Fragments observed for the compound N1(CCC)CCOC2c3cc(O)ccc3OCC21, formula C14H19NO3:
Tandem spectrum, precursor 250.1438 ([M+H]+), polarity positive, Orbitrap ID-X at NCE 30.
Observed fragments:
 ProductMz  abundance annotation
================================
   44.0494         14     C2H6N+
   86.0962        100    C5H12N+
  147.0439         11    C9H7O2+
  149.0602          4    C9H9O2+
  250.1442         39 C14H20NO3+
